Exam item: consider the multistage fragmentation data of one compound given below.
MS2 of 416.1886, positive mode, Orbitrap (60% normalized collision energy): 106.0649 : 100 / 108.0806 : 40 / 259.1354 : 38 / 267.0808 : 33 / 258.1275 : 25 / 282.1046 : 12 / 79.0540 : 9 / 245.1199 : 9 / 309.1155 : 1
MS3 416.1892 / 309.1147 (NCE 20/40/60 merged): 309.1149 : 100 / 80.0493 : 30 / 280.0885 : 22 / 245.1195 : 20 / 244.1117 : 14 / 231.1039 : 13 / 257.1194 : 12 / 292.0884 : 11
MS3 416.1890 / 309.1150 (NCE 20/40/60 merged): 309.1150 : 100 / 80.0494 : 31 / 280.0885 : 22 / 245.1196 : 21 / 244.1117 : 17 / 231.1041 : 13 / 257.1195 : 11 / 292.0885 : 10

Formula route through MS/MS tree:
C26H27ClN3+, minus C7H9N gives C19H18ClN2+
C26H27ClN3+, minus C7H9N gives C19H18ClN2+
{"adduct": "[M+H]+", "formula": "C26H26ClN3", "class": "Benzocycloheptapyridines", "smiles": "Cc1cncc(CN2CCC(=C3c4ccc(Cl)cc4CCc4cccnc43)CC2)c1", "name": "Rupatadine"}
